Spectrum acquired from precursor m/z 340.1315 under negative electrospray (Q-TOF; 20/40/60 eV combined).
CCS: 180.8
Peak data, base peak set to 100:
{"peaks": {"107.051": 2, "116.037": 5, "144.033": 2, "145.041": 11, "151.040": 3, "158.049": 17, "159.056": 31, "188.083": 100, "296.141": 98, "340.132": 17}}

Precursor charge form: [M-H]-
Mass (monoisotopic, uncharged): 341.1376
Neutral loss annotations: CO2 (carbon dioxide) to 296.141
Deduce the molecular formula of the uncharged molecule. C18H19N3O4
functional_groups: carboxylic acid; tertiary amine; benzene ring; furan; pyrimidine
What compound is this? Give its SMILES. Cc1cc(C(C)N(C)Cc2nc3ccccc3c(=O)[nH]2)oc1C(=O)O
